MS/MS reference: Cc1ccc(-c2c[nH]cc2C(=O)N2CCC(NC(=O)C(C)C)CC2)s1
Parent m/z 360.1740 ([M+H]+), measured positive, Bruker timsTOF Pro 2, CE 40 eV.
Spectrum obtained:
**+++ (> 30 %)** 190.033
**++ (5–30 %)** 84.081, 162.038, 171.150
**+ (≤ 5 %)** 101.108, 118.066, 135.027
CCS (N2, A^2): 190.9
